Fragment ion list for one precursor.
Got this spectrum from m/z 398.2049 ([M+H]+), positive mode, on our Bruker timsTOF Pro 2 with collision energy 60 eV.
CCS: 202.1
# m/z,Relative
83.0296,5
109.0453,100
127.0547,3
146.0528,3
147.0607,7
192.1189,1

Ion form [M+H]+; neutral M computed as 398.2049 - 1.0073 = 397.1976.
Elemental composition C23H25F2N3O (+2.7 ppm, RDBE 12), picked from 70 formulas within 10 ppm.
Fragment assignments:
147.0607 C10H8F+, loss of C13H18FN3O
127.0547 C10H7+, loss of C13H19F2N3O
109.0453 C7H6F+, loss of C16H20FN3O; fluorobenzyl
Identified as O=C(NC1CCN(Cc2ccc(F)cc2)CC1)NC1C2Cc3cc(F)ccc3C21 (molecular formula C23H25F2N3O).
